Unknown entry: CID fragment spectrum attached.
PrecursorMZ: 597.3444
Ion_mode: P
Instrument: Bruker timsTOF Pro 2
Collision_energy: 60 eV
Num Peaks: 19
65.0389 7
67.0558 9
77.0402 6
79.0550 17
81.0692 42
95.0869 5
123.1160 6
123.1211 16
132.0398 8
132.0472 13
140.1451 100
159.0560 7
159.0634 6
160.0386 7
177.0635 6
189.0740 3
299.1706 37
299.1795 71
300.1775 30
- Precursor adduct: [2M+H]+
- Which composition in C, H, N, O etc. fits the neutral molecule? C18H22N2O2
- SMILES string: O=C(Cc1noc2ccccc12)NCCC1CC2CCC1C2
- Proper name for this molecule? 2-(1,2-benzoxazol-3-yl)-N-(2-{bicyclo[2.2.1]heptan-2-yl}ethyl)acetamide
